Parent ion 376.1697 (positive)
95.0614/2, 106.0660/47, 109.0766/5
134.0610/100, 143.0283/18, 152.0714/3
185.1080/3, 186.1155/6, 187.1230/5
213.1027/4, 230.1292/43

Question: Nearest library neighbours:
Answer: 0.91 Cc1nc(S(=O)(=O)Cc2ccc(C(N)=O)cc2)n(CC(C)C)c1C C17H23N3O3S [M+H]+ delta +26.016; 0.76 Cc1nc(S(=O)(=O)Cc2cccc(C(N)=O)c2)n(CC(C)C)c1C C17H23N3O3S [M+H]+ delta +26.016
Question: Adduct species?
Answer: [M+H]+
Question: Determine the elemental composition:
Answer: C19H25N3O3S
Question: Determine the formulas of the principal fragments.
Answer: 143.0283 C5H7N2OS+, 134.0610 C8H8NO+, 109.0766 C6H9N2+, 106.0660 C7H8N+
Question: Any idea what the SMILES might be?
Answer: Cc1nc(S(=O)(=O)Cc2ccc(C(N)=O)cc2)n(C2CCCCC2)c1C
Question: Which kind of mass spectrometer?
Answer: Bruker timsTOF Pro 2
Question: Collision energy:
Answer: 40 eV
Question: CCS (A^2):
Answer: 184.1
